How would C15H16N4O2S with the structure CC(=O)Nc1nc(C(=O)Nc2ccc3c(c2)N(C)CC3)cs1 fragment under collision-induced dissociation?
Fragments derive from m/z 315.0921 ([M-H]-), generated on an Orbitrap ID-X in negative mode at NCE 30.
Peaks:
+ (below 5%) at m/z 40.019 [C2H2N-]	114.001 [C4H4NOS-].
++ (5-30%) at m/z 83.025	107.025	273.081 [C13H13N4OS-].
+++ (above 30% of base peak) at m/z 57.975	141.012 [C5H5N2OS-]	315.092 [C15H15N4O2S-].
